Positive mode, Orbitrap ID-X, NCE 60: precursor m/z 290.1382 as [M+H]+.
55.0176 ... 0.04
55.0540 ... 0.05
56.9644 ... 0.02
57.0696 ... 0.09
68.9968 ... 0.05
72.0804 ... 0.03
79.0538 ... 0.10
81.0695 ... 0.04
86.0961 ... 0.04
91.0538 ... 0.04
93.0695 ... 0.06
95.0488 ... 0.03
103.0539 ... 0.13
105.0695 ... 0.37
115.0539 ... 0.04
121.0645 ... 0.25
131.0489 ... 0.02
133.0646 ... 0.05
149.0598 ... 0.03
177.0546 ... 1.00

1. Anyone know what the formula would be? C16H19NO4
2. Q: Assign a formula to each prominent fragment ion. 177.0546 C10H9O3+, 133.0646 C9H9O+, 103.0539 C8H7+, 57.0696 C4H9+, 55.0540 C4H7+
3. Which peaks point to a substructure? 57.0696 = butyl cation
4. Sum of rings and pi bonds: 8
5. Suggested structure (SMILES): Cc1cc(=O)oc2cc(OCC(=O)NCC(C)C)ccc12
